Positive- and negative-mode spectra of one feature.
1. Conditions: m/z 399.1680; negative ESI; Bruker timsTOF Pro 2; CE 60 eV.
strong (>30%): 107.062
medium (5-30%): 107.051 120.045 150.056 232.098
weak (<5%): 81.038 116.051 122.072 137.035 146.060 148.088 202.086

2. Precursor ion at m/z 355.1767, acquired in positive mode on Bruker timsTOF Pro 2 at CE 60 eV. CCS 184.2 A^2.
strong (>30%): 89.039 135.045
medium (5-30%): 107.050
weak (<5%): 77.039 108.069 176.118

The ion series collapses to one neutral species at 354.1698 from 399.1680 as [M+HCOO]-; 354.1694 from 355.1767 as [M+H]+.
FORMULA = C19H22N4O3
FRAGMENTS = from the [M+H]+ precursor, 135.045 C8H7O2+; 108.069 C6H8N2+; 107.050 C7H7O+; 89.039 C7H5+; 77.039 C6H5+
SMILES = Cc1nccc(CN2CCCC(NC(=O)c3cccc(CO)c3)C2=O)n1
NAME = 3-(hydroxymethyl)-N-{1-[(2-methylpyrimidin-4-yl)methyl]-2-oxopiperidin-3-yl}benzamide
